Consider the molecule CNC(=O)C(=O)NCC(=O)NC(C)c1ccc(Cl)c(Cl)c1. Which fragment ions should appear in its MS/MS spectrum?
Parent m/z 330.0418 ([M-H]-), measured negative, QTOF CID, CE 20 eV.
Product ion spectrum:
INTENSE: 245.0253 [C10H11Cl2N2O-] 271.0048 [C11H9Cl2N2O2-] 330.0423 [C13H14Cl2N3O3-] | MODERATE: 115.0518 [C4H7N2O2-] 273.0198 [C11H11Cl2N2O2-]
Ion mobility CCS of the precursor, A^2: 179.1
